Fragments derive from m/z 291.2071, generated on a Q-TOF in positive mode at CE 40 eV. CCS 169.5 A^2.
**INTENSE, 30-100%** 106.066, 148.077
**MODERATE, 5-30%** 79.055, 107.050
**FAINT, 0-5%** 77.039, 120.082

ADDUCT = [M+H]+
FORMULA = C17H26N2O2
PRECURSOR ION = C17H27N2O2+
FRAGMENTS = 148.077 C9H10NO+, 106.066 C7H8N+, 79.055 C6H7+
DIAGNOSTIC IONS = 77.039 = phenyl
SMILES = CC(=O)Nc1cccc(CN(C(C)C)C2CCOCC2)c1
